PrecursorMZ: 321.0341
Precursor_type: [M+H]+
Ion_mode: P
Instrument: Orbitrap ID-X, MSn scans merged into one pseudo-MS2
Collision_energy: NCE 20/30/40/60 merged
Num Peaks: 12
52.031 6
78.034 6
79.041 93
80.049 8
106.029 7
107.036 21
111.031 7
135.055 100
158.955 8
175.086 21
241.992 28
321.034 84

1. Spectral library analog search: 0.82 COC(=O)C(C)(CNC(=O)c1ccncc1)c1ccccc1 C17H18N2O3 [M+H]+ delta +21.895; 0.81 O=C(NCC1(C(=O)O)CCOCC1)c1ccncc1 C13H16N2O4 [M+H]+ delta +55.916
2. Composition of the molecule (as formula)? C13H13BrN4O
3. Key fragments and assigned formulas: 241.992 C8H9BrN3O+; 135.055 C7H7N2O+; 79.041 C5H5N+
4. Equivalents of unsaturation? 9
5. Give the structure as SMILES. O=C(c1ccncc1)N1CC(Cn2cc(Br)cn2)C1
